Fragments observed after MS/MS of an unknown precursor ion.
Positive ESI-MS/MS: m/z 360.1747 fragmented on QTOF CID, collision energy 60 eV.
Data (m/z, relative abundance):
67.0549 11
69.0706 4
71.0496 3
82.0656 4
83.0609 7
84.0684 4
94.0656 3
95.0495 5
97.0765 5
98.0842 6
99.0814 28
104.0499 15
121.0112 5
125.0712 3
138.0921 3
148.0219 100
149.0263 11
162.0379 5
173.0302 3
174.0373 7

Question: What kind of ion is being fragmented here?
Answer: [M+H]+
Question: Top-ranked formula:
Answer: C19H25N3O2S
Question: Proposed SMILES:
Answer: C1CN(C(=O)C(C)(OC)C2CC2)CCN1Cc1nc2ccccc2s1
